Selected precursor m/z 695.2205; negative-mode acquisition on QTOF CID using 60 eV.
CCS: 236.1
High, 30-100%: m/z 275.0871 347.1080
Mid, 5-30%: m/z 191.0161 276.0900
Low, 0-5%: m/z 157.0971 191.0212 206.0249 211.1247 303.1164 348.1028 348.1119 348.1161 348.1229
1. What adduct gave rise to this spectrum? [2M-H]-
2. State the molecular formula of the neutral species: C17H20N2O4S
3. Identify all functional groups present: carboxylic acid, tertiary amine, sulfonamide, benzene ring, piperazine
4. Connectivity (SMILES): O=C(O)CCN1CCN(S(=O)(=O)c2ccc3ccccc3c2)CC1
